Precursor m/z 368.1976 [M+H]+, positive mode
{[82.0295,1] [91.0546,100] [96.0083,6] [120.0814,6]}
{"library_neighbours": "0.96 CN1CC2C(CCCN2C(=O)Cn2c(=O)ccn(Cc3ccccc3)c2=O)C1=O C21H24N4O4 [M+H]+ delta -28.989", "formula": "C21H25N3O3", "smiles": "C1(C)(C)CN(C(=O)Cn2c(=O)ccn(Cc3ccccc3)c2=O)C1C1CC1", "instrument": "Bruker timsTOF Pro 2", "collision_energy": "60 eV", "ccs": "188.5"}
